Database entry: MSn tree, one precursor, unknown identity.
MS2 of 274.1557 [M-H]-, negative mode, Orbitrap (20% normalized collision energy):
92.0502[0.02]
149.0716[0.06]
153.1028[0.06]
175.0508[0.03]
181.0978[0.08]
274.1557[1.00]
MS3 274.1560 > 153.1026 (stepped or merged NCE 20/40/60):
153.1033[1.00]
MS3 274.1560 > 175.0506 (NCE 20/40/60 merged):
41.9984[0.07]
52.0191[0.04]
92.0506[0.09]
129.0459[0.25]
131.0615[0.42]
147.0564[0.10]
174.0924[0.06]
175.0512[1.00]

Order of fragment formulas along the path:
C15H20N3O2- -(C7H7NO)-> C8H13N2O-
C15H20N3O2- -(C6H13N)-> C9H7N2O2-
Anyone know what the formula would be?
C15H21N3O2
Proposed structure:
Cc1ncccc1C(=O)NCC(=O)NC1CCCCC1
